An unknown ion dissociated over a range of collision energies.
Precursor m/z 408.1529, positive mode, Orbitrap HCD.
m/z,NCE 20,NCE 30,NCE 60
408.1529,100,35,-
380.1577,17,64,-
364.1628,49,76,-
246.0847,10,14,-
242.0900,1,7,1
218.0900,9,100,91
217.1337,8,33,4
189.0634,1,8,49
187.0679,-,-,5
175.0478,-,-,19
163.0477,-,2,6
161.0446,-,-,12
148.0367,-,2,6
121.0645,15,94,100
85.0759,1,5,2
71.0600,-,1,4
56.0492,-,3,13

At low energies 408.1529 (C20H21F3N3O3+) dominates the spectrum; 121.0645 (C8H9O+) does so at high energies.
What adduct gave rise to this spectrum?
[M+H]+
Major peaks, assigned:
380.1577 C19H21F3N3O2+, 364.1628 C19H21F3N3O+, 246.0847 C10H11F3N3O+, 218.0900 C9H11F3N3+, 217.1337 C13H17N2O+, 189.0634 C8H8F3N2+, 175.0478 C7H6F3N2+, 121.0645 C8H9O+
Which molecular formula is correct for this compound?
C20H20F3N3O3
Molecular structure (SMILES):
COc1ccc(CCC(=O)N2CCN(c3ccnc(C(F)(F)F)c3)C(=O)C2)cc1
